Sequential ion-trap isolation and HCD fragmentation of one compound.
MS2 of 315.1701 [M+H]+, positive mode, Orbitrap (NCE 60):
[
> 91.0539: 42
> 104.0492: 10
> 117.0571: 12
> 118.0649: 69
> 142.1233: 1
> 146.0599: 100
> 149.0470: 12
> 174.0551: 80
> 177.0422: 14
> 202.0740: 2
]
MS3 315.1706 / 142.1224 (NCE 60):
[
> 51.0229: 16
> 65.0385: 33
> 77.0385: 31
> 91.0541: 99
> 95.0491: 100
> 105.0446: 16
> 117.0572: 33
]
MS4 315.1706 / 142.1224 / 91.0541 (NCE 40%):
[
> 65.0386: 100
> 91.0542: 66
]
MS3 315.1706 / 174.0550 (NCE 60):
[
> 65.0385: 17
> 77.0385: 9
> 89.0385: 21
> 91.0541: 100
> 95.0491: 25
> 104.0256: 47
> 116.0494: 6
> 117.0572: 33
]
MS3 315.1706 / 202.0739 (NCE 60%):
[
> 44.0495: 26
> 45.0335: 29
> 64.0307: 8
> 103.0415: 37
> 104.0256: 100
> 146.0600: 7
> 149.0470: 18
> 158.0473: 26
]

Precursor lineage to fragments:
C18H23N2O3+, minus C10H7NO2 gives C8H16NO+, minus CH9NO gives C7H7+
C18H23N2O3+, minus C8H15NO gives C10H8NO2+
C18H23N2O3+, minus C7H13O gives C11H10N2O2+
FORMULA	C18H22N2O3
SMILES	COc1c(C(=O)N2CCOCC2CC2CC2)[nH]c2ccccc12
